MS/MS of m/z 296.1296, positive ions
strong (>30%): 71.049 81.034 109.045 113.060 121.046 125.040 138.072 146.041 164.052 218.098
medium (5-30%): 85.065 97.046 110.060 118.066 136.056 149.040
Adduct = [M+H]+
Neutral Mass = 295.1220
Formula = C15H18FNO4
Fragments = 164.052 C9H7FNO+; 146.041 C9H5FN+; 121.046 C8H6F+; 109.045 C7H6F+; 81.034 C5H5O+
Diagnostic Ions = 109.045 = fluorobenzyl
Rdbe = 7
Smiles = COC1CC(C(=O)NCC(C(=O)O)c2ccc(F)cc2)C1
Instrument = Bruker timsTOF Pro 2
Collision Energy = 40 eV
Ccs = 163.1
